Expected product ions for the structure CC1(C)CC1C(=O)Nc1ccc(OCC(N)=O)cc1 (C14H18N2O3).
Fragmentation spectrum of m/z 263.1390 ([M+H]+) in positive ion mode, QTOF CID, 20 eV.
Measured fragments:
- above 30% of base peak: 97.0653 [C6H9O+], 122.0603 [C7H8NO+], 218.1186 [C13H16NO2+], 263.1395 [C14H19N2O3+]
- 5-30%: 94.0656 [C6H8N+], 109.0529 [C6H7NO+], 165.0659 [C8H9N2O2+], 190.1235 [C12H16NO+], 205.1106 [C12H15NO2+], 206.1174 [C12H16NO2+], 246.1140 [C14H16NO3+]
- below 5%: 69.0714 [C5H9+], 108.0449 [C6H6NO+], 204.1034 [C12H14NO2+]
